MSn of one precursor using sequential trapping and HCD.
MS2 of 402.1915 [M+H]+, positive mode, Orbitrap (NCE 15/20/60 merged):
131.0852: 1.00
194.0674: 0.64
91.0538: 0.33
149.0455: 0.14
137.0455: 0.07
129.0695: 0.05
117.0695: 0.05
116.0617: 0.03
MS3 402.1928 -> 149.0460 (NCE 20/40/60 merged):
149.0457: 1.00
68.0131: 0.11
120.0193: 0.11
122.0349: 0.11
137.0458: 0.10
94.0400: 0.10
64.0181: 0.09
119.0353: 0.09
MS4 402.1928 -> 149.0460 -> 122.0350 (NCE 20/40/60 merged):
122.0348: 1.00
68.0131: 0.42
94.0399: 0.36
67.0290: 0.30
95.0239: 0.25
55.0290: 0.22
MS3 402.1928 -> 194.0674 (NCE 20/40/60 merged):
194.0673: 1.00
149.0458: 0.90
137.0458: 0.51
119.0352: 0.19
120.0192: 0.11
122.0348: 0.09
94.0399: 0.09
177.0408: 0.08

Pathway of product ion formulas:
C23H24N5O2+ -(C17H19NO)-> C6H5N4O+ -(CHN)-> C5H4N3O+
C23H24N5O2+ -(C16H16)-> C7H8N5O2+
Give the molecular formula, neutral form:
C23H23N5O2
SMILES:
O=C(Cn1ncc2c(=O)[nH]cnc21)NC(CCCc1ccccc1)c1ccccc1
